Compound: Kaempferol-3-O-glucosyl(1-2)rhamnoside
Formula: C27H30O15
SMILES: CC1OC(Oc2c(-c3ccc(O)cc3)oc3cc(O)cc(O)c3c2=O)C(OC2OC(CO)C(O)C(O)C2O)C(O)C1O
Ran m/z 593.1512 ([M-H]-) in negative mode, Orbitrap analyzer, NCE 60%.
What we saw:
ProductMz RA
151.003 4
227.034 27
229.049 4
255.029 77
256.037 7
257.044 3
284.031 100
285.040 15
